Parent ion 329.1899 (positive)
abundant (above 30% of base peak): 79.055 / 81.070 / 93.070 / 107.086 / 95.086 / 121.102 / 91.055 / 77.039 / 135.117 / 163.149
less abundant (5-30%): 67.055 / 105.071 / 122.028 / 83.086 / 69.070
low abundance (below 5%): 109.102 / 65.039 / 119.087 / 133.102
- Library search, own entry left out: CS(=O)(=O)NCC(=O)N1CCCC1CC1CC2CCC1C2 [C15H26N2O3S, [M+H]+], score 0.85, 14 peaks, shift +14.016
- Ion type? [M+H]+
- So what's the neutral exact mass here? 328.1821
- Formula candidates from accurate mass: C16H28N2O3S (+1.7 ppm), C11H23F3N6O2 (-2.5 ppm), C21H25FO2 (-3.8 ppm), C18H26F2O3 (-7.2 ppm); 35 CHNOPSFCl formulas within 10 ppm
- Anyone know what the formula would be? C16H28N2O3S
- Label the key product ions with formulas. 93.070 C7H9+, 81.070 C6H9+, 79.055 C6H7+
- Which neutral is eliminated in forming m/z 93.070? C9H20N2O3S
- Structure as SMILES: CC(NS(C)(=O)=O)C(=O)NC(C)C12CC3CC(CC(C3)C1)C2
- Instrument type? Bruker timsTOF Pro 2
- Energy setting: 60 eV
- Collision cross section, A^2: 180.2
